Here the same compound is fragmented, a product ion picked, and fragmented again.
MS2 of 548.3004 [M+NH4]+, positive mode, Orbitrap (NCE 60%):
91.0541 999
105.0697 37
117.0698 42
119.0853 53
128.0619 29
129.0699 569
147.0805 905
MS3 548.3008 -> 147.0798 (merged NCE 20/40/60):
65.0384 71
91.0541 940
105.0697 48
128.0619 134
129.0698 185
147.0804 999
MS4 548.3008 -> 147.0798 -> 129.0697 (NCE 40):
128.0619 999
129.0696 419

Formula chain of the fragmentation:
C33H42NO6+ -(C23H31NO5)-> C10H11O+ -(H2O)-> C10H9+
FORMULA: C33H38O6
SMILES: O=C(CCCc1ccccc1)OCC(COC(=O)CCCc1ccccc1)OC(=O)CCCc1ccccc1
NAME: Glycerol phenylbutyrate
